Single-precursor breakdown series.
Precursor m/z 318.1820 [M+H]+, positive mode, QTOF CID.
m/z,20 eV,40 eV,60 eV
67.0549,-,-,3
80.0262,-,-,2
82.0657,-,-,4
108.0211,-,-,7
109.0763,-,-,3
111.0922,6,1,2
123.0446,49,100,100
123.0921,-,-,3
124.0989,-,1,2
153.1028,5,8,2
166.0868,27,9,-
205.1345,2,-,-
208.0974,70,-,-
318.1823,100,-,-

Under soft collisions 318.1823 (C17H24N3O3+) leads; under hard collisions 123.0446 (C7H7O2+) leads.
{"fragments": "208.0974 C11H14NO3+, 166.0868 C9H12NO2+, 123.0446 C7H7O2+", "formula": "C17H23N3O3", "smiles": "CCc1ccc(C(=O)N2CCOCC2c2c(C)nn(C)c2C)o1"}
